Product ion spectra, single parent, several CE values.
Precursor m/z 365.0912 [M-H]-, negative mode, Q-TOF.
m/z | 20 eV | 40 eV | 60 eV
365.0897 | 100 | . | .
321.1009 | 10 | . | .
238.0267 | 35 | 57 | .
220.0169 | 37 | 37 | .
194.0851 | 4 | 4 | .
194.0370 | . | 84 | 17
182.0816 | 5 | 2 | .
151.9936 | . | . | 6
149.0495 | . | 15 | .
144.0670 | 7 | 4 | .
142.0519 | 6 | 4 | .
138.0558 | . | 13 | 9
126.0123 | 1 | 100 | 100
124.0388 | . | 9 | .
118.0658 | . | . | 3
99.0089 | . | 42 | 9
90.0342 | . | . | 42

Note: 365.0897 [C17H18ClN2O5-] is the top peak at low CE, replaced by 126.0123 [C6H5ClN-] once the energy is high.
{"fragments": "321.1009 C16H18ClN2O3-; 220.0169 C11H7ClNO2-; 194.0370 C10H9ClNO-; 138.0558 C7H8NO2-; 126.0123 C6H5ClN-; 99.0089 C4H3O3-; 90.0342 C6H4N-", "formula": "C17H19ClN2O5", "smiles": "O=C1CC(C(=O)N2CCOC(CC(=O)O)C2)CN1c1ccccc1Cl"}
